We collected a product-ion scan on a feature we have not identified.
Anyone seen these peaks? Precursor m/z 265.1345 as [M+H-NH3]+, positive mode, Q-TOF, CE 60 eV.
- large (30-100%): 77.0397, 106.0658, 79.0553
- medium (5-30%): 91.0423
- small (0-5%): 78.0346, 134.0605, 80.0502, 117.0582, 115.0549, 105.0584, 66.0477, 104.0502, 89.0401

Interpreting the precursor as [M+H-NH3]+ gives M = 265.1345 + 16.0193, i.e. 281.1538 Da.
formula_candidates=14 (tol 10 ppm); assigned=C17H19N3O; error=+3.4 ppm; rdbe=10
Fragment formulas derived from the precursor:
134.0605 C8H8NO+, loss of C9H9N
106.0658 C7H8N+, loss of C10H9NO
91.0423 C6H5N+, loss of C11H12NO
79.0553 C6H7+, loss of C11H10N2O
77.0397 C6H5+, loss of C11H12N2O; phenyl
It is N-[(1R,2R)-1-amino-2,3-dihydro-1H-inden-2-yl]-2,6-dimethylpyridine-3-carboxamide, C17H19N3O; SMILES string Cc1ccc(C(=O)NC2Cc3ccccc3C2N)c(C)n1.
